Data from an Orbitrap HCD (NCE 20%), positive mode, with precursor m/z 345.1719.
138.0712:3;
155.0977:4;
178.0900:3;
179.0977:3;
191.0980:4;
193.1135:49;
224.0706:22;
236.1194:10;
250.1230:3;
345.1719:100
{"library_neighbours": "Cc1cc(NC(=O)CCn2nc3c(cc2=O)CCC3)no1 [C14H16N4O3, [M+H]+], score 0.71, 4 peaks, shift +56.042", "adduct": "[M+H]+", "neutral_mass": "344.1649", "candidate_formulas": "C18H21FN4O2 (-0.7 ppm), C10H23ClF2N8O (-1.5 ppm), C17H25FO6 (+3.2 ppm), C12H27Cl2FN6 (-3.5 ppm); 27 CHNOPSFCl formulas within 5 ppm", "formula": "C18H21FN4O2", "fragments": "236.1194 C12H15FN3O+, 193.1135 C11H14FN2+, 191.0980 C11H12FN2+, 178.0900 C10H11FN2+, 138.0712 C8H9FN+", "smiles": "CC(=NNC(=O)CN1CCN(c2ccc(F)cc2)CC1)c1ccco1", "name": "2-[4-(4-fluorophenyl)-1-piperazinyl]-N'-[1-(2-furyl)ethylidene]acetohydrazide"}
